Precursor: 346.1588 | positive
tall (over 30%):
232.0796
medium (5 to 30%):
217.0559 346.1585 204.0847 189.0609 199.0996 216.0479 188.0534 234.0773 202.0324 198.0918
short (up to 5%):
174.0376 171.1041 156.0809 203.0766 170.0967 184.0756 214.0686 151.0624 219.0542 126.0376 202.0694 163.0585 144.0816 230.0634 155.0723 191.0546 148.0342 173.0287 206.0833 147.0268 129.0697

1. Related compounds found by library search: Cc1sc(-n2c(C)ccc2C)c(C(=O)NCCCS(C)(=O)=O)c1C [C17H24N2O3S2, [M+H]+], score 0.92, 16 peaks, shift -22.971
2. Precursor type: [M+H]+
3. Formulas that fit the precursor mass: C9H25FN7O2PS (+0.9 ppm), C18H23N3O2S (+1.2 ppm), C13H18F3N7O (-2.8 ppm), C16H28NO3PS (-3.6 ppm), C14H29ClFNO3S (-7.4 ppm); 58 CHNOPSFCl formulas within 10 ppm
4. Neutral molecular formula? C18H23N3O2S
5. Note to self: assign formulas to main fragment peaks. 232.0796 C13H14NOS+; 217.0559 C12H11NOS+; 216.0479 C12H10NOS+; 204.0847 C12H14NS+; 202.0324 C11H8NOS+; 189.0609 C11H11NS+; 188.0534 C11H10NS+; 174.0376 C10H8NS+
6. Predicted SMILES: Cc1sc(-n2c(C)ccc2C)c(C(=O)N2CCNC(=O)CC2)c1C
7. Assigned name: 1-[2-(2,5-dimethyl-1H-pyrrol-1-yl)-4,5-dimethylthiophene-3-carbonyl]-1,4-diazepan-5-one
8. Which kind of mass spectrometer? Bruker timsTOF Pro 2
9. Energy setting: stepped 20/40/60 eV
10. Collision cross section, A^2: 172.7
